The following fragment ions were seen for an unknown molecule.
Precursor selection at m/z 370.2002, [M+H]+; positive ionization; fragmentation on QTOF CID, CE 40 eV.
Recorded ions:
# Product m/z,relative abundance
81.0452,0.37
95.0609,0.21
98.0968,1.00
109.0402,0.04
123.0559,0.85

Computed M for [M+H]+: 370.2002 - 1.0073 = 369.1929
Candidates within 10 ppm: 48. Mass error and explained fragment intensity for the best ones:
C18H23N7O2 +4.3 ppm, 100%
C15H24F5N5 -6.1 ppm, 100%
C23H23N5 -6.6 ppm, 100%
C17H27N3O6 +8.0 ppm, 100%
The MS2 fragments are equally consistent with C18H23N7O2 and with C23H23N5; C18H23N7O2 is the formula (+4.3 ppm, RDBE 11).
MS2 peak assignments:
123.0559 C6H7N2O+, loss of C12H17N5O
109.0402 C5H5N2O+, loss of C13H19N5O
98.0968 C6H12N+, loss of C12H12N6O2
95.0609 C5H7N2+, loss of C13H17N5O2
81.0452 C4H5N2+, loss of C14H19N5O2
Which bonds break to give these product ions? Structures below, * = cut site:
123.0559 *C(=O)CCc1c[nH]cn1
98.0968 *C1CCCCCN1*
95.0609 *CCc1c[nH]cn1
The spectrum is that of 3-(1H-imidazol-4-yl)-1-{2-[5-(1-methyl-1H-pyrazol-4-yl)-1,2,4-oxadiazol-3-yl]azepan-1-yl}propan-1-one, C18H23N7O2, SMILES Cn1cc(-c2nc(C3CCCCCN3C(=O)CCc3c[nH]cn3)no2)cn1.
